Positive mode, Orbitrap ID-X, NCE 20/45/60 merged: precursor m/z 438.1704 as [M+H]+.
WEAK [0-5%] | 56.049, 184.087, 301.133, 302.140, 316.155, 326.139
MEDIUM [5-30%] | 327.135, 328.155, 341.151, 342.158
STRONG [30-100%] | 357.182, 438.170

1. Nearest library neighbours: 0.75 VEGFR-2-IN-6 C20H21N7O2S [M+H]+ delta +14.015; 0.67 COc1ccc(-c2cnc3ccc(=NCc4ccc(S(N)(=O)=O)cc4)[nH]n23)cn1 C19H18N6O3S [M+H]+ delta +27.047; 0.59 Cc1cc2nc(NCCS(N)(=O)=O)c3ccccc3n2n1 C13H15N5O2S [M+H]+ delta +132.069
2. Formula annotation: C21H23N7O2S
3. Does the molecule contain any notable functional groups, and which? aniline nitrogen, sulfonamide, benzene ring, pyrazole, pyrimidine
4. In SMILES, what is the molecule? Cc1ccc(Nc2nccc(N(C)c3ccc4c(C)n(C)nc4c3)n2)cc1S(N)(=O)=O
5. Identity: Pazopanib
